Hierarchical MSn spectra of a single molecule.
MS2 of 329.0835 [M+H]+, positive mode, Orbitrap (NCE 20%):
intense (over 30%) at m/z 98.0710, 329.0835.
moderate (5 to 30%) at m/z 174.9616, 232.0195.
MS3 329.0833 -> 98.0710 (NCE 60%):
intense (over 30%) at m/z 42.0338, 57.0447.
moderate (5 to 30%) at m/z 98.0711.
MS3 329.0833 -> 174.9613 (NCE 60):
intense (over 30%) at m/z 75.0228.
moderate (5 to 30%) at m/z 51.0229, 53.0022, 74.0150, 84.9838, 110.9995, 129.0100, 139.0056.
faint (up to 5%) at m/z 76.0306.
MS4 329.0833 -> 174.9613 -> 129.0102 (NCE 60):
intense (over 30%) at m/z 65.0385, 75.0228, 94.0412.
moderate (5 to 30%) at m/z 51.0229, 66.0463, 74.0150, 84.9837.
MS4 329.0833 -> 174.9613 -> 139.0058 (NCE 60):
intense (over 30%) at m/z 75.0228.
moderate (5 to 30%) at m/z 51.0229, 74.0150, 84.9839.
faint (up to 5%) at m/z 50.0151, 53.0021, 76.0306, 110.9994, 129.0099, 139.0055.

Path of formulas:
C13H18ClN4O2S+ -(C9H10ClNO2S)-> C4H8N3+
C13H18ClN4O2S+ -(C7H14N4)-> C6H4ClO2S+
What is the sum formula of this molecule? C13H17ClN4O2S. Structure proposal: Cc1nc(C)n(C(C)CNS(=O)(=O)c2ccc(Cl)cc2)n1.
